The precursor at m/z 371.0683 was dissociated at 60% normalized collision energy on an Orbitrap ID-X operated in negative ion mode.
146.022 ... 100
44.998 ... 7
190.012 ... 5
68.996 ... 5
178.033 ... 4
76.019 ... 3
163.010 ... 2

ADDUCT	[M+HCOO]-
NEUTRAL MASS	326.0701
CANDIDATE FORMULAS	C15H13F3N2OS (+0.1 ppm), C17H17ClF2S (-2.0 ppm), C8H17ClF2N2O7 (+2.6 ppm), C12H14F4N2O2S (-3.4 ppm), C11H20FN2O2PS2 (+4.0 ppm); 47 CHNOPSFCl formulas within 5 ppm
FORMULA	C15H13F3N2OS
SMILES	O=C(NCC1(c2ccsc2)CC1)c1ccc(C(F)(F)F)nc1
